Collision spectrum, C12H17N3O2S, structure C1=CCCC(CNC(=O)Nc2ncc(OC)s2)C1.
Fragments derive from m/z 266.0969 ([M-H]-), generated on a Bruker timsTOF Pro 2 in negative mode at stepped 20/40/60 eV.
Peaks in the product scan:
strong (>30%): 113.9893 [C3H2N2OS-] 251.0739 [C11H13N3O2S-]
medium (5-30%): 84.9858 [C2HN2S-]
weak (<5%): 129.0136 [C4H5N2OS-] 80.0047
